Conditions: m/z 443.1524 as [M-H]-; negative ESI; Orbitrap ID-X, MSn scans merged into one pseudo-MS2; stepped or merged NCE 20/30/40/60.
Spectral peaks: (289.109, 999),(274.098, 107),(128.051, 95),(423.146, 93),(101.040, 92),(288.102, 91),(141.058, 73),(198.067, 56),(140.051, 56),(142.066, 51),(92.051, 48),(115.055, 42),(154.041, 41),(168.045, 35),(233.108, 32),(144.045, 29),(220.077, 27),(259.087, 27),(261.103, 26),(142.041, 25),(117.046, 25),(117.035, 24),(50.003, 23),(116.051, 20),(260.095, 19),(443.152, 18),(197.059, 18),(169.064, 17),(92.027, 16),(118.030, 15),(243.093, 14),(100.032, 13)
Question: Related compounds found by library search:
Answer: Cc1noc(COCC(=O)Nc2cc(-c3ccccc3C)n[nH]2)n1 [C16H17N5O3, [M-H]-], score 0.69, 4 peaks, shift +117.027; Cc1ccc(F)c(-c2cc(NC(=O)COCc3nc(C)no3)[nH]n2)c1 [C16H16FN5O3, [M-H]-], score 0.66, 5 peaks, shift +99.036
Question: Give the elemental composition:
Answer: C25H21FN4O3
Question: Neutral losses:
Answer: FH (hydrogen fluoride) to 423.146
Question: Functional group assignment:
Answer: amide, methoxy, benzene ring, pyrazole, aryl fluoride
Question: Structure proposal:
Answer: COc1cccc(C(=O)NN=C(c2ccccc2F)c2c(C)[nH]n(-c3ccccc3)c2=O)c1
